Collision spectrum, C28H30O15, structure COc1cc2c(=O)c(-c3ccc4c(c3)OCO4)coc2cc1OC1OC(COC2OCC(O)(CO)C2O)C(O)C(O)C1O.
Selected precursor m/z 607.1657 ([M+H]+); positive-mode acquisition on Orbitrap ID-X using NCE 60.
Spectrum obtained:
m/z       Intensity
===================
167.049   4
212.047   3
227.071   4
240.042   8
253.050   4
255.065   28
257.081   7
268.037   15
270.053   3
283.061   38
298.048   22
313.071   100
